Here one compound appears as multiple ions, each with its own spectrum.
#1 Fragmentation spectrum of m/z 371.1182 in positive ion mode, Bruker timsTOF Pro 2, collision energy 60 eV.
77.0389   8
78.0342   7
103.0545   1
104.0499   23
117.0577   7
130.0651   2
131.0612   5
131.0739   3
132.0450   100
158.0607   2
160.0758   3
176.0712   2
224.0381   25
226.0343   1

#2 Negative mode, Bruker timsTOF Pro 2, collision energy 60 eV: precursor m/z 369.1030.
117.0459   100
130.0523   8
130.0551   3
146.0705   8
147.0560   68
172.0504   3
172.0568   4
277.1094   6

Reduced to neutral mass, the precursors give 370.1109 from 371.1182 as [M+H]+, 370.1103 from 369.1030 as [M-H]-.
{"formula": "C18H18N4O3S", "fragments": "from the [M+H]+ precursor, 224.0381 C10H10NO3S+, 132.0450 C8H6NO+, 117.0577 C8H7N+, 104.0499 C7H6N+, 77.0389 C6H5+", "smiles": "O=C(NCc1nc2ccccc2[nH]1)c1ccc(N2CCCS2(=O)=O)cc1"}
